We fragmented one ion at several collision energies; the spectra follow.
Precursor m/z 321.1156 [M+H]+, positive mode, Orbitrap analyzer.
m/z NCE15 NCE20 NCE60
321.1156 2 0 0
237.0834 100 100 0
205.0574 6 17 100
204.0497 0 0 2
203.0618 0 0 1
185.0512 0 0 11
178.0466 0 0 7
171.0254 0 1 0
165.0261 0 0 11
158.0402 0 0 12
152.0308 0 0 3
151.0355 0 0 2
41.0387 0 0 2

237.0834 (C12H11F2N2O+) dominates at low energy and 205.0574 (C11H7F2N2+) at high energy.
fragments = 237.0834 C12H11F2N2O+, 205.0574 C11H7F2N2+, 185.0512 C11H6FN2+, 165.0261 C8H3F2N2+
formula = C15H14F2N4O2
smiles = COC1CC(c2nnc(C)o2)N(c2c(F)cc(C#N)cc2F)C1
